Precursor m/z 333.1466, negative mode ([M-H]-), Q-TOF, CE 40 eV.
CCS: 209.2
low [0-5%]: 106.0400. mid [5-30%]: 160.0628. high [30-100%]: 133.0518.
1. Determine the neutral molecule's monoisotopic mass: 334.1542
2. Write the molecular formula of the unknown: C18H18N6O
3. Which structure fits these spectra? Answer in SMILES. O=C(NCc1ccc(C2CC2)cc1)Nc1cccnc1-n1cncn1
4. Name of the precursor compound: 3-[(4-cyclopropylphenyl)methyl]-1-[2-(1H-1,2,4-triazol-1-yl)pyridin-3-yl]urea
